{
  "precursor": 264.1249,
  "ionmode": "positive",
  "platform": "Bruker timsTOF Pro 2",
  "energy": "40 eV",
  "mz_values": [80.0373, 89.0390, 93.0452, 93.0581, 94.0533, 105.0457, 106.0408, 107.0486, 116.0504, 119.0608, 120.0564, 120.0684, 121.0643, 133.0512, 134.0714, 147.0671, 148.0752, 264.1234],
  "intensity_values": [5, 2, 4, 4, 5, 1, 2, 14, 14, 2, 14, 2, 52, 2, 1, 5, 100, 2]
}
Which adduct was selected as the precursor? [M+H]+
Which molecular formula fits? C15H13N5
Major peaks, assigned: 148.0752 C7H8N4+, 120.0564 C6H6N3+, 116.0504 C8H6N+
Functional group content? nitrile; benzene ring; pyridine; pyrazole
Translate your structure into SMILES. Cc1n[nH]c2ncc(NCc3cccc(C#N)c3)cc12
Name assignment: 3-[({3-methyl-1H-pyrazolo[3,4-b]pyridin-5-yl}amino)methyl]benzonitrile
